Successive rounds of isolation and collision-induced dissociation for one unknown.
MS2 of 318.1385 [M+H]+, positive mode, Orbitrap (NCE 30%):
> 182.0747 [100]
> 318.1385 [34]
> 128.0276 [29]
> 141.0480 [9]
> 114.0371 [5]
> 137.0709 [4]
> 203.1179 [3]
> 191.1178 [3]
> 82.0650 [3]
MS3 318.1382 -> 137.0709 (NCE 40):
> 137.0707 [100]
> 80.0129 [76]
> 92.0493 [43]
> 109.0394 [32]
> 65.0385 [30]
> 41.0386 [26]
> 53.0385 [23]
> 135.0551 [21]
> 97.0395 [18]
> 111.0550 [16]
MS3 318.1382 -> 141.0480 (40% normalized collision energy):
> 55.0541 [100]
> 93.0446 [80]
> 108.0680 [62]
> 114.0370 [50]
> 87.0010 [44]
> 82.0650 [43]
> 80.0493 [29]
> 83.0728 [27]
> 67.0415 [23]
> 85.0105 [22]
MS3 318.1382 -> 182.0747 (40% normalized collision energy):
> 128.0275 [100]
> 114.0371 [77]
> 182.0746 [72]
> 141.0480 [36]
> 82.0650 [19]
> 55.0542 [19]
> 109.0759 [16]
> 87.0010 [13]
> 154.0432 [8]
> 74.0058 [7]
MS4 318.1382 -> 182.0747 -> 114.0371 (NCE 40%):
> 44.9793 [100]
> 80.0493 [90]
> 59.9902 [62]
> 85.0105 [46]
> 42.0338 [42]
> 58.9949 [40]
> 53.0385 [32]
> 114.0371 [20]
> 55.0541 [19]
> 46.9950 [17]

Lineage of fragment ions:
C15H20N5OS+ -(C8H11N3S)-> C7H9N2O+
C15H20N5OS+ -(C9H11N3O)-> C6H9N2S+
C15H20N5OS+ -(C7H8N2O)-> C8H12N3S+
1. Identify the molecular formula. C15H19N5OS
2. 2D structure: Cc1nsc(N2CCC(COc3ccc(C4CC4)nn3)C2)n1
